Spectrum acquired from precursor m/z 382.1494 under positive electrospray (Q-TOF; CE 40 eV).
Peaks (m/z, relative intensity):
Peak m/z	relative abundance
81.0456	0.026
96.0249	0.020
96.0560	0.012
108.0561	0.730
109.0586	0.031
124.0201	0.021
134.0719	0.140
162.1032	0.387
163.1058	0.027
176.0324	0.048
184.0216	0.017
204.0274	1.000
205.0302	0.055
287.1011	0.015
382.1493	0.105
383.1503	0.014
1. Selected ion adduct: [M+H]+
2. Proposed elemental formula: C17H18F3N5O2
3. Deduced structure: O=C(NC1CCN(c2cccnn2)CC1)c1cccnc1OCC(F)(F)F
